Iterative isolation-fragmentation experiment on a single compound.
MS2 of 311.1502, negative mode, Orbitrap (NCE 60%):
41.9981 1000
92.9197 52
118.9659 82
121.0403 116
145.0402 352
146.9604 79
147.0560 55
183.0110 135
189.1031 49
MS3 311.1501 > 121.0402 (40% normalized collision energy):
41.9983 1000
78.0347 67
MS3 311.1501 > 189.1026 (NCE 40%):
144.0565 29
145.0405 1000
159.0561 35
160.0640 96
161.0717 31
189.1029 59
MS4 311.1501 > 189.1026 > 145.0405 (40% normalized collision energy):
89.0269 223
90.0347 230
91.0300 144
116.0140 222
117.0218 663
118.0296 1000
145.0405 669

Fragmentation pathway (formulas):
C17H19N4O2- -(C11H14N2O)-> C6H5N2O-
C17H19N4O2- -(C6H6N2O)-> C11H13N2O- -(C3H8)-> C8H5N2O-
Q: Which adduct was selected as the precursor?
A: [M-H]-
Q: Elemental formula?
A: C17H20N4O2
Q: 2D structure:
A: CCN(CC)c1ccc(C=NNC(=O)c2ccncc2)c(O)c1
